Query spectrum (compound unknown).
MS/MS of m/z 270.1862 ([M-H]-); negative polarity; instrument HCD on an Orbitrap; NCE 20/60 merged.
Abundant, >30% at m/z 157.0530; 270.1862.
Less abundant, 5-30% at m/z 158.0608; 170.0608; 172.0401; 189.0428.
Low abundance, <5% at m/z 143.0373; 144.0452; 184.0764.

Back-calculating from [M-H]-, 270.1862 + 1.0073 yields a neutral mass of 271.1935 Da.
Formula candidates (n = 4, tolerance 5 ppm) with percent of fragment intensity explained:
C18H25NO -0.5 ppm, 84%
C8H23F2N7O +1.0 ppm, 14%
C13H25F4N +4.3 ppm, 0%
C15H26FNO2 -4.7 ppm, 0%
Most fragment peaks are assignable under C18H25NO, so it is kept (-0.5 ppm, RDBE 7).
Formulas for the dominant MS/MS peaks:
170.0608 C11H8NO-, loss of C7H16
158.0608 C10H8NO-, loss of C8H16
157.0530 C10H7NO-, loss of C8H17
143.0373 C9H5NO-, loss of C9H19
Structural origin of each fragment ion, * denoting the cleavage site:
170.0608 *CCc1cc(=O)c2ccccc2[nH]1
158.0608 *Cc1cc(=O)c2ccccc2[nH]1
157.0530 *Cc1cc(=O)c2ccccc2[nH]1
143.0373 *c1cc(=O)c2ccccc2[nH]1
Our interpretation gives 2-Nonylquinolin-4(1h)-One (C18H25NO): CCCCCCCCCc1cc(=O)c2ccccc2[nH]1
